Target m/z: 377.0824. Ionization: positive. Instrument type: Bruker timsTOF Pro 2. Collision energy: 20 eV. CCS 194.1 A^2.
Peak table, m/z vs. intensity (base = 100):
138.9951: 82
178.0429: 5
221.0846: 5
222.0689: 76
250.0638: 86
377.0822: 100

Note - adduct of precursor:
[M+H]+
Propose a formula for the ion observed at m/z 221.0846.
C12H14ClN2+
From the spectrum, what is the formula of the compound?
C19H18Cl2N2O2
What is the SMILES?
C1(C(=O)Nc2ccc(Cl)cc2)CCN(C(=O)c2ccc(Cl)cc2)CC1
